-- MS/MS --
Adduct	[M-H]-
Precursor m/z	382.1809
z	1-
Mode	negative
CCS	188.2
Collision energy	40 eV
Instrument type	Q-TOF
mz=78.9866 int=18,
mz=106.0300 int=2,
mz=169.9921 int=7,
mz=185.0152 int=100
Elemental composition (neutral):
C18H29N3O4S
Candidate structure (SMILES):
CC1CCCC(NC(=O)NCCOc2ccc(NS(C)(=O)=O)cc2)CC1
Structure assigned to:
3-[2-(4-methanesulfonamidophenoxy)ethyl]-1-(4-methylcycloheptyl)urea
